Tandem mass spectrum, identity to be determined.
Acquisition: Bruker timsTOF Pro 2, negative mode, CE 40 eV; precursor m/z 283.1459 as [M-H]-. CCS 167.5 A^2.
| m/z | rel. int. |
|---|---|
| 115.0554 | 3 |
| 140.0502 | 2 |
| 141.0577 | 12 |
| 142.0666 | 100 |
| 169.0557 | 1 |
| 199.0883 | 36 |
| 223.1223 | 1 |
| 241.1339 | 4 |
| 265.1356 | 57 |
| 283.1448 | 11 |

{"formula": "C17H20N2O2", "smiles": "CC1(O)CCCN(C(=O)c2ccc(-c3ccccc3)[nH]2)C1", "name": "3-methyl-1-(5-phenyl-1H-pyrrole-2-carbonyl)piperidin-3-ol"}
